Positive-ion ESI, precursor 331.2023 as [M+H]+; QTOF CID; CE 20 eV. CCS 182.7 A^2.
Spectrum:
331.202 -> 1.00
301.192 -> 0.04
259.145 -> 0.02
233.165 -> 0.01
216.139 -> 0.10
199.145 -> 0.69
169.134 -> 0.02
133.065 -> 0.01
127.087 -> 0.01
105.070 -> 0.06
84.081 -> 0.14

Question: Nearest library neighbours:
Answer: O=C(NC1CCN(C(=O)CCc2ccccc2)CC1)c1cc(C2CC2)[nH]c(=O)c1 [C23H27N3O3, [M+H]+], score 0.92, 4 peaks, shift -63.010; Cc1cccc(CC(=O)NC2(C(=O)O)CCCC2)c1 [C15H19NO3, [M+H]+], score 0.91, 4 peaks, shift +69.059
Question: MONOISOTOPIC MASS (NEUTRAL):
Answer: 330.1943
Question: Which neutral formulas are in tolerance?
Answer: C12H26N8OS (0.0 ppm), C19H26N2O3 (+2.1 ppm), C9H24F2N8O3 (+3.3 ppm), C16H30N2O3S (-8.1 ppm); 25 CHNOPSFCl formulas within 10 ppm
Question: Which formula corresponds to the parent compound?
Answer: C19H26N2O3
Question: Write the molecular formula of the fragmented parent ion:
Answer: C19H27N2O3+
Question: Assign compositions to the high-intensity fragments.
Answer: 301.192 C18H25N2O2+; 216.139 C14H18NO+; 199.145 C10H19N2O2+; 105.070 C8H9+; 84.081 C5H10N+
Question: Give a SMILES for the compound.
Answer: CC1(C(=O)NC2CCN(C(=O)CCc3ccccc3)CC2)COC1
